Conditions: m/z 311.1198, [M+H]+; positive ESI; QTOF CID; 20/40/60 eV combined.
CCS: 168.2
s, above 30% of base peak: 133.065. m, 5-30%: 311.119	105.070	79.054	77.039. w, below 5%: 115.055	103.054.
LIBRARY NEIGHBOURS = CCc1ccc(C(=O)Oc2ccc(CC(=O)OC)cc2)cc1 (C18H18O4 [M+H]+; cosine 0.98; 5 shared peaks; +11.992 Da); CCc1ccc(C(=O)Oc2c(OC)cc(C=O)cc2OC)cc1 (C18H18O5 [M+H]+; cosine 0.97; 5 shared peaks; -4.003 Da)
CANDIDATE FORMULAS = C10H17ClF2N6O (+1.5 ppm), C7H18ClF3N6O2 (-2.1 ppm), C18H15FN2O2 (+2.5 ppm), C17H20ClFO2 (-3.4 ppm), C8H13F3N8O2 (+3.8 ppm); 44 CHNOPSFCl formulas within 10 ppm
FORMULA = C18H15FN2O2
SMILES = C(Cc1ccc2c(c1)CCO2)c1nc2cc(F)ccc2c(=O)[nH]1
